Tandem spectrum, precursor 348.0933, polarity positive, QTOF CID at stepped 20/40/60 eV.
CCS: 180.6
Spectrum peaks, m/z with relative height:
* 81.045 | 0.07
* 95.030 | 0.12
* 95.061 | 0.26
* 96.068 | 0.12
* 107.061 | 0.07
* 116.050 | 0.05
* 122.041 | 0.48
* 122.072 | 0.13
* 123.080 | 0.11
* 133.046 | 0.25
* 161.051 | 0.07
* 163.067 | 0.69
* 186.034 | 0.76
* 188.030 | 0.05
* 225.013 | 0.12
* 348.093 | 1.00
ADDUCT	[M+H]+
CANDIDATE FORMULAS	C12H21ClF2NO4P (-1.3 ppm), C10H9F4N9O (-1.7 ppm), C15H14FN5O2S (+2.3 ppm), C16H23Cl2NOS (-4.9 ppm); 84 CHNOPSFCl formulas within 10 ppm
FORMULA	C15H14FN5O2S
FRAGMENTS	225.013 C9H6FN2O2S+, 163.067 C9H8FN2+, 161.051 C9H6FN2+, 95.030 C6H4F+
SMILES	c1c(S(=O)(=O)Nc2nc(C)cc(C)n2)cnn1-c1ccccc1F
